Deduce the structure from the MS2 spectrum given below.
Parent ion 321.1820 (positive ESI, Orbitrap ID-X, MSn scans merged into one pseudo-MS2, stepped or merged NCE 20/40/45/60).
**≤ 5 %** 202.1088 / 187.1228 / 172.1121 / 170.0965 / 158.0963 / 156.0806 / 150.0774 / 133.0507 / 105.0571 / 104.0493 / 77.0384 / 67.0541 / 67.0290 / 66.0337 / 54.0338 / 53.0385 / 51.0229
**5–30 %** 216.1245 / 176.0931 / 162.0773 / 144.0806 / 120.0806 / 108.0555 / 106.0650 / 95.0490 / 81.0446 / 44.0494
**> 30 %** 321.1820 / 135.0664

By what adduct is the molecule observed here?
[M+H]+
Molecule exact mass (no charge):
320.1749
Give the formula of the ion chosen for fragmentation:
C18H21N6+
For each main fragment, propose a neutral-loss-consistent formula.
216.1245 C11H14N5+; 162.0773 C7H8N5+; 135.0664 C6H7N4+; 120.0806 C8H10N+; 44.0494 C2H6N+
Note: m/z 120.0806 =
C8H10N+
To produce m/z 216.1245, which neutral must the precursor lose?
C7H7N
What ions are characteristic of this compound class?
77.0384 = phenyl
Best-fit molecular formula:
C18H20N6
Compute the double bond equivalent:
12
What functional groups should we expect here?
aniline nitrogen; benzene ring; pyrrolidine; pyrazole; pyrimidine
Predicted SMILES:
Cn1ncc2c(N3CC4CN(c5ccccc5)CC4C3)ncnc21
